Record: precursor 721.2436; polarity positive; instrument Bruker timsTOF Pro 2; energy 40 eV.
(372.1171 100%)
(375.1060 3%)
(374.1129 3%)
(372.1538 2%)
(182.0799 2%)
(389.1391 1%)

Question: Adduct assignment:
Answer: [2M+Na]+
Question: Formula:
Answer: C17H20FN3O2S
Question: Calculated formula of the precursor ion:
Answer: C34H40F2N6NaO4S2+
